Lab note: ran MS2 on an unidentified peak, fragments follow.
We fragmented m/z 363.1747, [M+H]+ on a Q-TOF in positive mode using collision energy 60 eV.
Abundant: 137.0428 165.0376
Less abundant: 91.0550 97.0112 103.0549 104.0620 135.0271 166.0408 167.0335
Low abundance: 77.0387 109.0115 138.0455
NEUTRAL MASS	362.1664
PRECURSOR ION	C19H27N2O3S+
FRAGMENTS	165.0376 C9H9OS+; 137.0428 C8H9S+; 135.0271 C8H7S+; 97.0112 C5H5S+; 77.0387 C6H5+
FORMULA	C19H26N2O3S
RDBE	8
GROUPS	amide, piperidine, morpholine, thiophene
SMILES	C1COCCN1C(=O)C1CCCN(C(=O)c2csc3c2CCCC3)C1
NAME	4-[1-(4,5,6,7-tetrahydro-1-benzothiophene-3-carbonyl)piperidine-3-carbonyl]morpholine
